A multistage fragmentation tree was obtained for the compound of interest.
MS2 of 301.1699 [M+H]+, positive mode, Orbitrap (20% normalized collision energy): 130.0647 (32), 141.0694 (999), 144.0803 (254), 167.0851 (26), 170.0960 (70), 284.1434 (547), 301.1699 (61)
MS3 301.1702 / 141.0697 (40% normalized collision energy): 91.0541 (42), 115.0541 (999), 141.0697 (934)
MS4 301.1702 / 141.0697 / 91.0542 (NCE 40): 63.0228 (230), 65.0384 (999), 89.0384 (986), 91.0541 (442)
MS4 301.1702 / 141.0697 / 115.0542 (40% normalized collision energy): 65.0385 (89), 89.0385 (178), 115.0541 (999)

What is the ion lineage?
C21H21N2+, minus C10H12N2 gives C11H9+, minus C4H2 gives C7H7+
C21H21N2+, minus C10H12N2 gives C11H9+, minus C2H2 gives C9H7+
formula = C21H20N2
name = 2-(1H-indol-3-yl)-N-(naphthalen-1-ylmethyl)ethanamine
smiles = c1ccc2c(CNCCc3c[nH]c4ccccc34)cccc2c1
